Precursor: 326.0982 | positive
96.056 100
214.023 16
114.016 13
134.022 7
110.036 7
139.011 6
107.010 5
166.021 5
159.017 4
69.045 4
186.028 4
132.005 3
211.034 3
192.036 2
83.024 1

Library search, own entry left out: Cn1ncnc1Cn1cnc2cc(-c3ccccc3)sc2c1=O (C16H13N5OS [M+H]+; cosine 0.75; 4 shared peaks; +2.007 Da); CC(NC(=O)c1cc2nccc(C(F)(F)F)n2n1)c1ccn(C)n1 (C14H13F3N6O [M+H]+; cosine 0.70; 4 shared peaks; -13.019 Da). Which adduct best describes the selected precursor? [M+H]+. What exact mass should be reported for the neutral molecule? 325.0899. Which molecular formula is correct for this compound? C12H10F3N7O. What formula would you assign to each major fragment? 214.023 C8H3F3N3O+, 166.021 C7H2F2N3+, 110.036 C4H4N3O+. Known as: N-[(2-methyl-2H-1,2,3-triazol-4-yl)methyl]-7-(trifluoromethyl)pyrazolo[1,5-a]pyrimidine-2-carboxamide. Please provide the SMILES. Cn1ncc(CNC(=O)c2cc3nccc(C(F)(F)F)n3n2)n1. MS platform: Bruker timsTOF Pro 2. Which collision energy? 60 eV.
